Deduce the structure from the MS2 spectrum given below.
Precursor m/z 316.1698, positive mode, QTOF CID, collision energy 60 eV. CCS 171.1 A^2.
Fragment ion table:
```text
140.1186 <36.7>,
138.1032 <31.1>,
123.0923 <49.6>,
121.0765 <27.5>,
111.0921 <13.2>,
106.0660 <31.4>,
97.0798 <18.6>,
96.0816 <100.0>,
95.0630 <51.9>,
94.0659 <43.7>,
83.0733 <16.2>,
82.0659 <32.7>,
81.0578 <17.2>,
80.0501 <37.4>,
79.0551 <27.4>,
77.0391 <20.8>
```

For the [M+H]+ case the neutral comes to 316.1698 - 1.0073 = 315.1625 Da.
Searched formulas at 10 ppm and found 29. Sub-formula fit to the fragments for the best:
C12H19F2N7O +1.9 ppm, 97%
C14H25N3O3S +2.7 ppm, 97%
C12H22FN7S -5.1 ppm, 97%
Equal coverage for C14H25N3O3S and C12H19F2N7O in the MS/MS; the formula we report is C14H25N3O3S (+2.7 ppm, RDBE 4).
Working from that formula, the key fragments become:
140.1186 C7H14N3+, loss of C7H12O3S
138.1032 C7H12N3+, loss of C7H14O3S
123.0923 C7H11N2+, loss of C7H15NO3S
121.0765 C7H9N2+, loss of C7H17NO3S
96.0816 C6H10N+, loss of C8H16N2O3S
94.0659 C6H8N+, loss of C8H18N2O3S
82.0659 C5H8N+, loss of C9H18N2O3S
80.0501 C5H6N+, loss of C9H20N2O3S
79.0551 C6H7+, loss of C8H19N3O3S
Fragmentation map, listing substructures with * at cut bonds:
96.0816 *CC1CCCN(*)C1
94.0659 *CC1CCCN(*)C1
82.0659 *C1CCCN(*)C1
80.0501 *C1CCCN(*)C1
Structure: CCC(C)CS(=O)(=O)N1CCCC(Cc2noc(C)n2)C1 (C14H25N3O3S).
